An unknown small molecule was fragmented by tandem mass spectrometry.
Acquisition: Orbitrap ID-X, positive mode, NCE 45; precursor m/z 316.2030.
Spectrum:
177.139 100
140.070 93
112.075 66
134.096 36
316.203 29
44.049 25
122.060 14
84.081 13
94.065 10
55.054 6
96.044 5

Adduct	[M+H]+
Formula	C18H25N3O2
Smiles	CN1CCC(C(=O)N2CCC(Cc3cccnc3)CC2)CC1=O
